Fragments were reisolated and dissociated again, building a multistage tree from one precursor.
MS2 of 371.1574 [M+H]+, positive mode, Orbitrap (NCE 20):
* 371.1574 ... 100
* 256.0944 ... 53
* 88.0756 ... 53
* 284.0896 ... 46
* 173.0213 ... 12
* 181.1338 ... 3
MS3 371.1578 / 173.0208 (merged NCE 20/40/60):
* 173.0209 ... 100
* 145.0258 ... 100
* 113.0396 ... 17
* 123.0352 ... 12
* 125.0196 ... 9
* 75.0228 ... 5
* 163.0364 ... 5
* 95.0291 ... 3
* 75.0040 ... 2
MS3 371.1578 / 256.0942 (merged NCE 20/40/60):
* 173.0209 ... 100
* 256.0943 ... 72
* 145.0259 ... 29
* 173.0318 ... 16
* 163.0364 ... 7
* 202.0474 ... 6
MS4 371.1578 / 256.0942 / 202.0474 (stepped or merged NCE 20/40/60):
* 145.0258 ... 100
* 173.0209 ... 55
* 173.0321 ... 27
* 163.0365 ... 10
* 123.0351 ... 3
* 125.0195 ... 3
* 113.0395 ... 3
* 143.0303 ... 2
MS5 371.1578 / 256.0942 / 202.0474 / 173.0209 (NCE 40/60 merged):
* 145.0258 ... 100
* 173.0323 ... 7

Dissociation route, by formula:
C18H22F3N2O3+, minus C10H18N2O2 gives C8H4F3O+
C18H22F3N2O3+, minus C5H9NO2 gives C13H13F3NO+, minus C4H6 gives C9H7F3NO+, minus CH3N gives C8H4F3O+
Q: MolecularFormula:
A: C18H21F3N2O3
Q: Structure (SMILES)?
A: O=C(c1cccc(C(F)(F)F)c1)N1CCC(C(=O)N2CCOCC2)CC1
